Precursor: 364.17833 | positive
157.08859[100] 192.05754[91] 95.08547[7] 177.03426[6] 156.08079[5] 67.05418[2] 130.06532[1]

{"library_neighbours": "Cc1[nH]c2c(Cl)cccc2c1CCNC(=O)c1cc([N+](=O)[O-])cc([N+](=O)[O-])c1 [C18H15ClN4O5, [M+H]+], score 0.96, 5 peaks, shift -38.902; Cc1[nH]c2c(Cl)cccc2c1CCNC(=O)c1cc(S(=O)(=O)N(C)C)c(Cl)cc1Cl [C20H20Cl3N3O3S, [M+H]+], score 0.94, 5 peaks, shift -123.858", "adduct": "[M+H]+", "neutral_mass": "363.1714", "candidate_formulas": "C19H26ClN3O2 (-0.8 ppm), C16H29NO6S (-1.4 ppm), C16H27ClFN3O3 (-4.0 ppm); 25 CHNOPSFCl formulas within 5 ppm", "formula": "C19H26ClN3O2", "rdbe": "8", "smiles": "Cn1cc(CCNC(=O)NC2CCC(CO)CC2)c2ccc(Cl)cc21", "instrument": "Orbitrap ID-X", "collision_energy": "60% (normalized)"}
